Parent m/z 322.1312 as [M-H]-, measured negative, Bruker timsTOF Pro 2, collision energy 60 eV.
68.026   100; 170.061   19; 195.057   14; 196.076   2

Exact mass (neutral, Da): 323.1382. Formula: C17H17N5O2. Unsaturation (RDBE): 12. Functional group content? amide; benzene ring; pyridine. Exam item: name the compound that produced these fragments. 2-oxo-6-phenyl-N-[1-(1H-1,2,4-triazol-1-yl)propan-2-yl]-1,2-dihydropyridine-3-carboxamide. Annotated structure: CC(Cn1cncn1)NC(=O)c1ccc(-c2ccccc2)[nH]c1=O.
